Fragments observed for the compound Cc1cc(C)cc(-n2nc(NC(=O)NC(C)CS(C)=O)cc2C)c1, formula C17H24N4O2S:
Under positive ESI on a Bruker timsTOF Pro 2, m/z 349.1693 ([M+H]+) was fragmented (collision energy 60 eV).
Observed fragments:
117.0629	27
130.0656	28
132.0814	20
143.0736	27
144.0778	78
145.0891	100
158.0972	88
159.0933	74
160.1026	32
161.1075	33
169.0766	28
170.0824	33
172.0630	35
185.1031	31
188.0828	26
228.1137	35
